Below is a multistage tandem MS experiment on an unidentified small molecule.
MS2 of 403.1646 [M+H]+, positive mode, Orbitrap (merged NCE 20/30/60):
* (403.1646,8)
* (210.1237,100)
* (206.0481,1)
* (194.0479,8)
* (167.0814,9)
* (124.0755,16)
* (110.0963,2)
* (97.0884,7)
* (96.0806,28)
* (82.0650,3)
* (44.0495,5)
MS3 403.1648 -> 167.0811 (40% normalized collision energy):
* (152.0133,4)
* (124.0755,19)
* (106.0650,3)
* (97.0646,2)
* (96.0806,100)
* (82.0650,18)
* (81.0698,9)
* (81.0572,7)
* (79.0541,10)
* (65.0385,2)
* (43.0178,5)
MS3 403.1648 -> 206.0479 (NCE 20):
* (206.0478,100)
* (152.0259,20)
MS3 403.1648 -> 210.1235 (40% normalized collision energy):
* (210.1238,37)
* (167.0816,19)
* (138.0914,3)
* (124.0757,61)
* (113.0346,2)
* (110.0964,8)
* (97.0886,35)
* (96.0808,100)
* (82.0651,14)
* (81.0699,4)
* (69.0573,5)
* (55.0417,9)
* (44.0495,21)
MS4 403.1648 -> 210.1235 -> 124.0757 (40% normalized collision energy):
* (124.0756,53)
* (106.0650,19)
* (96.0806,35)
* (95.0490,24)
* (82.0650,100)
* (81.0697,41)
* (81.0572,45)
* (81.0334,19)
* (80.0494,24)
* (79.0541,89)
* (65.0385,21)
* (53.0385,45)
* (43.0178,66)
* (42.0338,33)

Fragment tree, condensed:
C19H24ClN6O2+ -(C11H13ClN4)-> C8H11N2O2+
C19H24ClN6O2+ -(C9H15N3O2)-> C10H9ClN3+
C19H24ClN6O2+ -(C9H8ClN3)-> C10H16N3O2+ -(C3H6N2O)-> C7H10NO+
Composition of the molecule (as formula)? C19H23ClN6O2. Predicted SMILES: Cn1c(CN2CCC(C3(C)NC(=O)NC3=O)CC2)nnc1-c1ccc(Cl)cc1.
